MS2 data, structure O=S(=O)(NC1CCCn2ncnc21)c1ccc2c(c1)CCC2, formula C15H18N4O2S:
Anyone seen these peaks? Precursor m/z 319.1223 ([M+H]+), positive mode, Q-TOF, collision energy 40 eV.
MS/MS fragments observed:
(91.055,4) <C7H7+>
(115.055,9) <C9H7+>
(117.070,30) <C9H9+>
(122.072,100) <C6H8N3+>
(145.076,2)
(181.032,2) <C9H9O2S+>
